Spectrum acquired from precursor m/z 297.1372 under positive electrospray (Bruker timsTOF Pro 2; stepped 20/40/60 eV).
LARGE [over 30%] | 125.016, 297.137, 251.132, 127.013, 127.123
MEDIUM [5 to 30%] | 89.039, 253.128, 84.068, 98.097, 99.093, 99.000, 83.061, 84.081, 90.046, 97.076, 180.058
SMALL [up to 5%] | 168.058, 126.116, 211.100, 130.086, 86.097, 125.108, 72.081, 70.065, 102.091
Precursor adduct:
[M+H]+
State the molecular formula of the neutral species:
C15H21ClN2O2
Write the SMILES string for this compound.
CCC(C(=O)O)N1CCN(Cc2cccc(Cl)c2)CC1
